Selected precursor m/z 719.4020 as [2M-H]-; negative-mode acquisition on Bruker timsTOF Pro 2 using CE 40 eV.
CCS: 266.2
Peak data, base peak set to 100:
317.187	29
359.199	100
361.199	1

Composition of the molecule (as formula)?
C20H28N2O4
Moieties:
carboxylic acid, amide, benzene ring
Candidate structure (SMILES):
CC(=O)N(CC(=O)O)C1CCCN(C(=O)CCCc2ccccc2)CC1
